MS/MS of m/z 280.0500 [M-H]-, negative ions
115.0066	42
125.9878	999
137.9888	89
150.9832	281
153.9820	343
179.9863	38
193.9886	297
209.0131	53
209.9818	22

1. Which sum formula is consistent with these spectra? C12H12ClN3O3
2. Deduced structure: c1(C(=O)Nc2nonc2CC)ccc(OC)c(Cl)c1
3. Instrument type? Bruker timsTOF Pro 2
4. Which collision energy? 40 eV
5. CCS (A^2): 163.7
